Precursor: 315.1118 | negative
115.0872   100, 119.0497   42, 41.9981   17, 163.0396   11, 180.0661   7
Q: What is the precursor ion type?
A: [M+Cl]-
Q: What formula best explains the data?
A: C14H20N2O4
Q: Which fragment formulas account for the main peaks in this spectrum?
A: 180.0661 C9H10NO3-, 163.0396 C9H7O3-, 119.0497 C8H7O-, 115.0872 C5H11N2O-, 41.9981 CNO-
Q: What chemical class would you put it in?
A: Amino acids, peptides, and analogues
Q: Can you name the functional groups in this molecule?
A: carboxylic acid; amide; phenol; primary amine; benzene ring
Q: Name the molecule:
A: Val-Tyr
Q: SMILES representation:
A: CC(C)C(N)C(=O)NC(Cc1ccc(O)cc1)C(=O)O
Q: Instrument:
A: Orbitrap ID-X
Q: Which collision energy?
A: NCE 60
